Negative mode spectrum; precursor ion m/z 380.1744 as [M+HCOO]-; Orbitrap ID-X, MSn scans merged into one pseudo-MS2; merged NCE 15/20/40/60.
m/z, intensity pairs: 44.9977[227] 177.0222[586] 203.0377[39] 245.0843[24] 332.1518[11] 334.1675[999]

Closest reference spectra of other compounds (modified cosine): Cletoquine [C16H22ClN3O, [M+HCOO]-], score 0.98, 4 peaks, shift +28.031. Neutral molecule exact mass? 335.1764. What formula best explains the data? C18H26ClN3O. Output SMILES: CCN(CCO)CCCC(C)Nc1ccnc2cc(Cl)ccc12. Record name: Hydroxychloroquine.
